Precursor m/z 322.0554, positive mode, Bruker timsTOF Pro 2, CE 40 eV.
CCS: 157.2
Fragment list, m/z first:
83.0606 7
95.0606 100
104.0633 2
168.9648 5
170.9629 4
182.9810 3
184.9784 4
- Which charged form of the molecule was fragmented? [M+H]+
- Formula: C14H16BrN3O
- Suggested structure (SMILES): Cn1nccc1CNC(=O)CCc1ccc(Br)cc1
